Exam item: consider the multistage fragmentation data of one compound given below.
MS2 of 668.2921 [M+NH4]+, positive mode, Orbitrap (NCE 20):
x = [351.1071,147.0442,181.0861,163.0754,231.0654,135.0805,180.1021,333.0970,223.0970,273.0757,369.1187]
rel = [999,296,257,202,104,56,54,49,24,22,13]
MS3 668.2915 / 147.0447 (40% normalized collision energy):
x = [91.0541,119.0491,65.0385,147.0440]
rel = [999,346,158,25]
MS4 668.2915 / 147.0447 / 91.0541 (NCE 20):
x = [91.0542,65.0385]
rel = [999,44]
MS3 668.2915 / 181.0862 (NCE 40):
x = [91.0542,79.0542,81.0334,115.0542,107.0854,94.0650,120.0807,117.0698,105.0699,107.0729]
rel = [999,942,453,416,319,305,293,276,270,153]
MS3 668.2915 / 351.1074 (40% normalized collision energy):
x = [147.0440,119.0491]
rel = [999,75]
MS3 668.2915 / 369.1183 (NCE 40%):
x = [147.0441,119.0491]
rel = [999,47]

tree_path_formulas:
C32H46NO14+, minus C23H39NO12 gives C9H7O2+, minus C2O2 gives C7H7+
C32H46NO14+, minus C22H33NO11 gives C10H13O3+
C32H46NO14+, minus C15H27NO6 gives C17H19O8+
C32H46NO14+, minus C15H25NO5 gives C17H21O9+
{"formula": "C32H42O14", "smiles": "O=C(CC(C)C)OC1OC=C(COC2OC(CO)C(O)C(O)C2OC(=O)C=Cc2ccc(O)cc2)C2CCC(O)(COC(C)=O)C12"}
